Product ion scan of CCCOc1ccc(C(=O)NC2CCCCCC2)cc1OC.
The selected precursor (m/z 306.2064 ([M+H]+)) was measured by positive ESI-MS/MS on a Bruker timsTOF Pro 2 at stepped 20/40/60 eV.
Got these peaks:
306.2065 | 999 (C18H28NO3+); 125.0606 | 573 (C7H9O2+); 110.0370 | 378; 210.1129 | 359 (C11H16NO3+); 93.0341 | 323 (C6H5O+); 151.0395 | 136 (C8H7O3+); 193.0862 | 66 (C11H13O3+); 65.0391 | 63 (C5H5+); 167.1076 | 55 (C10H15O2+); 123.0444 | 38 (C7H7O2+); 168.0665 | 34 (C8H10NO3+); 107.0499 | 30 (C7H7O+)
Ion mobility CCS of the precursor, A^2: 184.3
